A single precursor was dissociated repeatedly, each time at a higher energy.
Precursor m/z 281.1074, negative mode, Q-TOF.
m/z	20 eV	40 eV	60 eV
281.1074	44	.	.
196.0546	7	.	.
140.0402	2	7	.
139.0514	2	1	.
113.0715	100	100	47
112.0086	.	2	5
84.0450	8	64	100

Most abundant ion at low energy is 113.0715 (C5H9N2O-); at high energy it is 84.0450 (C4H6NO-).
Adduct: [M-H]-
Formula: C12H18N4O2S
Smiles: CCc1nc(NC(=O)N2CC(C)(C(N)=O)C2)sc1C
